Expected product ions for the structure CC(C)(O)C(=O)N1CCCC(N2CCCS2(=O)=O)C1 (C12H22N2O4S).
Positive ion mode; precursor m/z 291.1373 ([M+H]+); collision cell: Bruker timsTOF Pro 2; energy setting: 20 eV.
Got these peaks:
291.139 13
273.128 49
205.102 100
152.108 23
84.082 14
Ion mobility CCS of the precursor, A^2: 158.9
